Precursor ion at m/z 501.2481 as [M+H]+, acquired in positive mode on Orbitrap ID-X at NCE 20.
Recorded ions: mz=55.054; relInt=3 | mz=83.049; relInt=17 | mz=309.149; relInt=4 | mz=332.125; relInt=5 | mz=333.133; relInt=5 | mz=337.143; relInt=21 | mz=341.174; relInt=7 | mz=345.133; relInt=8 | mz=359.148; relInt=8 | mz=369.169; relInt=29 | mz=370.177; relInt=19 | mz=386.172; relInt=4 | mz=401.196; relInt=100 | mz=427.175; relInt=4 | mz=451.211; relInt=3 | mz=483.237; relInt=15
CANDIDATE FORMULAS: C28H36O8 (-0.4 ppm), C20H31F3N10S (+0.5 ppm), C27H31F3N4O2 (+1.8 ppm), C23H45ClO5S2 (+2.3 ppm), C28H40Cl2F2O (-3.2 ppm); 116 CHNOPSFCl formulas within 5 ppm
FORMULA: C28H36O8
CLASS: Tannins
NP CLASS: Shikimates and Phenylpropanoids; Lignans
SMILES: CC=C(C)C(=O)Oc1c(OC)c(OC)cc2c1-c1c(cc(OC)c(OC)c1OC)CC(C)(O)C(C)C2
REPORTED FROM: Schisandra chinensis
